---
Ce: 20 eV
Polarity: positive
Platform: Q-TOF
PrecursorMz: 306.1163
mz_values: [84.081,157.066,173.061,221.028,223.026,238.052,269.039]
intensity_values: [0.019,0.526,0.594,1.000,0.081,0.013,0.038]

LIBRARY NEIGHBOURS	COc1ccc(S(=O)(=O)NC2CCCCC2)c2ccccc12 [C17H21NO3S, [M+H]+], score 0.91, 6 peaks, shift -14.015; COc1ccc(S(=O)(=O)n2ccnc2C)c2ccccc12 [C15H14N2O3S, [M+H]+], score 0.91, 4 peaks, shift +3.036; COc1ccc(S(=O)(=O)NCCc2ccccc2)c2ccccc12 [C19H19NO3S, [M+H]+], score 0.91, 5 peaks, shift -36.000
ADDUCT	[M+H]+
NEUTRAL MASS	305.1086
FORMULA	C16H19NO3S
FRAGMENTS	221.028 C11H9O3S+; 157.066 C11H9O+
SMILES	COc1ccc(S(=O)(=O)NC2CCCC2)c2ccccc12
